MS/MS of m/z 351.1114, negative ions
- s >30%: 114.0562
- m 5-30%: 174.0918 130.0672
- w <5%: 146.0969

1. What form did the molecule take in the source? [M+Cl]-
2. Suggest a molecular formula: C17H20N2O4
3. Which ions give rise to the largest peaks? 174.0918 C11H12NO-, 130.0672 C9H8N-, 114.0562 C5H8NO2-
4. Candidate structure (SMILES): Cc1ccc(N2CCC(C(=O)N3CCC(C(=O)O)C3)C2=O)cc1
5. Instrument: Bruker timsTOF Pro 2
6. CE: 60 eV
7. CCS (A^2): 184.2
